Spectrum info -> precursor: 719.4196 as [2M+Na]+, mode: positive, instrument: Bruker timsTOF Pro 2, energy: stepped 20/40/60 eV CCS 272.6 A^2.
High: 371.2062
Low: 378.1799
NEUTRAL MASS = 348.2161
FORMULA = C18H28N4O3
